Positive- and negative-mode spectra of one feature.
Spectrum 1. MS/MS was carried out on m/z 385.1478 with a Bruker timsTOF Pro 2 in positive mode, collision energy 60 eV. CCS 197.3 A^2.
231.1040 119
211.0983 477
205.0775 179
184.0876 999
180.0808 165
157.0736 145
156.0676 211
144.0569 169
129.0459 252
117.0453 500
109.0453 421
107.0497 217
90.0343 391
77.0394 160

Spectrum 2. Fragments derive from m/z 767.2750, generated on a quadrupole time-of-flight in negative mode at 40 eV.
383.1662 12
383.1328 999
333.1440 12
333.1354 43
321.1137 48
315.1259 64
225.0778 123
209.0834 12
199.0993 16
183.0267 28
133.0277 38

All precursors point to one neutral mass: 384.1405 from 385.1478 as [M+H]+, 384.1411 from 767.2750 as [2M-H]-.
1. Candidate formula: C20H18F2N4O2
2. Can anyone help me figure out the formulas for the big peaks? from the [2M-H]- precursor, 383.1328 C20H17F2N4O2-, 333.1354 C19H17N4O2-, 225.0778 C12H9N4O-
3. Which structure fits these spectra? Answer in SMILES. O=C(Cc1ccccc1OC(F)F)Nc1cccc(-c2nc(C3CC3)n[nH]2)c1
